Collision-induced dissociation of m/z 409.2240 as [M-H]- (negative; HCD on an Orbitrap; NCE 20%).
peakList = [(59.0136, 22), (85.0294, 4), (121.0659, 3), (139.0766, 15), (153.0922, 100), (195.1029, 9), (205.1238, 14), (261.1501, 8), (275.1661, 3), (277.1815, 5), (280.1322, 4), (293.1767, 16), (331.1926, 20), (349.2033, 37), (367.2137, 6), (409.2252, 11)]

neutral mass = 410.2305
precursor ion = C22H33O7-
fragments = 349.2033 C20H29O5-, 331.1926 C20H27O4-, 293.1767 C17H25O4-, 205.1238 C13H17O2-, 195.1029 C11H15O3-, 153.0922 C9H13O2-, 139.0766 C8H11O2-, 59.0136 C2H3O2-
neutral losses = C2H4O2 (acetic acid) to 349.2033
diagnostic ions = 59.0136 = acetate or sugar cross-ring ion
formula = C22H34O7
rdbe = 6
class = Lipids and lipid-like molecules > Prenol lipids
np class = Terpenoids > Diterpenoids > Labdane diterpenoids
groups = ester; ketone; alcohol
name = Isoforskolin
smiles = C=CC1(C)CC(=O)C2(O)C(C)(O1)C(O)C(OC(C)=O)C1C(C)(C)CCC(O)C12C
reported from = Excoecaria cochinchinensis
